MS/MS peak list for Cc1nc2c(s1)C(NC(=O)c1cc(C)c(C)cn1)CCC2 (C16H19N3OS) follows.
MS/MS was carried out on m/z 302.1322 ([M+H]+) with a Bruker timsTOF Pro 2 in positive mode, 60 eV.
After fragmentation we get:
m/z: 77.0389; Int: 474 C6H5+ / m/z: 79.0544; Int: 269 / m/z: 92.0500; Int: 54 C6H6N+ / m/z: 93.0578; Int: 52 C6H7N+ / m/z: 94.0656; Int: 77 C6H8N+ / m/z: 98.0061; Int: 77 C4H4NS+ /
m/z: 106.0658; Int: 679 C7H8N+ / m/z: 108.0811; Int: 315 C7H10N+ / m/z: 111.0267; Int: 410 C6H7S+ / m/z: 113.0303; Int: 48 C5H7NS+ / m/z: 126.0380; Int: 45 C6H8NS+ / m/z: 138.0374; Int: 62 C7H8NS+ /
m/z: 150.0372; Int: 48 C8H8NS+ / m/z: 152.0535; Int: 999 C8H10NS+ / m/z: 167.0281; Int: 439 C7H7N2OS+ / m/z: 195.0594; Int: 537 C9H11N2OS+
CCS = 176.0
